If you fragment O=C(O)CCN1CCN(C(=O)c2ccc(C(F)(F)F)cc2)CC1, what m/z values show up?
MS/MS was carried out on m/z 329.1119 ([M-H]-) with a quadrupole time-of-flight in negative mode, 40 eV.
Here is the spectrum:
Large, > 30 % at m/z 145.0269.
Medium, 5–30 % at m/z 200.0304; 202.0528; 209.0890.
Small, ≤ 5 % at m/z 146.0411.
